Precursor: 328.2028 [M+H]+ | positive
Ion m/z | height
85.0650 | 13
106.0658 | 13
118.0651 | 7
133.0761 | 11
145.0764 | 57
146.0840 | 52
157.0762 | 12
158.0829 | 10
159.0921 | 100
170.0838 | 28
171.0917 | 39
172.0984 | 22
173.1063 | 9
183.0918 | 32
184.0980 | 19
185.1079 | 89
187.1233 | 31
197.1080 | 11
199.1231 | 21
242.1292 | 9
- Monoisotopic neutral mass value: 327.1947
- Based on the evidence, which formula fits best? C19H25N3O2
- Peak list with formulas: 185.1079 C12H13N2+; 159.0921 C10H11N2+; 145.0764 C9H9N2+
- Suggested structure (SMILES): COC(C(=O)N1CCCC(c2nc3cc(C)ccc3[nH]2)C1)C1CC1
- Instrument: Bruker timsTOF Pro 2
- Which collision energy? 60 eV
- Collision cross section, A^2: 178.7
